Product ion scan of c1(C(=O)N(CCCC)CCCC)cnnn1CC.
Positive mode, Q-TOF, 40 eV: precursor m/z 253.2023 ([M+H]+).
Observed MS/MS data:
70.029	35
72.082	33
79.055	46
80.050	26
81.058	40
81.070	59
85.040	33
85.077	92
86.097	31
94.066	39
96.081	100
98.097	28
112.076	29
128.143	92
140.144	58
152.145	40
